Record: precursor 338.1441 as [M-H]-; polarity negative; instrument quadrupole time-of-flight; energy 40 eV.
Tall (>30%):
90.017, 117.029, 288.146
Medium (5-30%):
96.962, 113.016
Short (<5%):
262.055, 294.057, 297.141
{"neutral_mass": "339.1507", "formula": "C15H19F2N5O2", "smiles": "COCCn1ncc2c1C(NC(=O)c1ccnn1C(F)F)CCC2"}
